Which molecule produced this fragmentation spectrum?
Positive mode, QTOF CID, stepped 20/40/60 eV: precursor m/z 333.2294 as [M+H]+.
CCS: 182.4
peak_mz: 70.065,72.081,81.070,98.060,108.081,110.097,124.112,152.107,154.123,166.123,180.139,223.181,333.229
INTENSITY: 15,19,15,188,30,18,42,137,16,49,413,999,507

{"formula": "C18H28N4O2", "smiles": "Cc1cc(O)nc(C(C)N2CCC(CC(=O)N3CCCC3)CC2)n1"}
